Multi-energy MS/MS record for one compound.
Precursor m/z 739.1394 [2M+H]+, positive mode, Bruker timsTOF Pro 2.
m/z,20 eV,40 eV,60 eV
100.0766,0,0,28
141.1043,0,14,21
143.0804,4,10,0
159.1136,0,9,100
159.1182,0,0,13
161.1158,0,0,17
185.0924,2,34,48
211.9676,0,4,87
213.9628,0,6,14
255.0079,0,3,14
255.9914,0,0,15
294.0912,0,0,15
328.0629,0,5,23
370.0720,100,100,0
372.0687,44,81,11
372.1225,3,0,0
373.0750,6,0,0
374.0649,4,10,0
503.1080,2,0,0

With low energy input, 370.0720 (C16H18Cl2N3O3+) is the prominent product ion; with high energy input, 159.1136 (C7H15N2O2+) is.
fragments	370.0720 C16H18Cl2N3O3+; 211.9676 C9H4Cl2NO+; 185.0924 C8H13N2O3+; 159.1136 C7H15N2O2+; 143.0804 C6H11N2O2+; 100.0766 C5H10NO+
formula	C16H17Cl2N3O3
smiles	c12ccc(Cl)cc1c(Cl)c(C(=O)N1CCOC(CNC(C)=O)C1)[nH]2
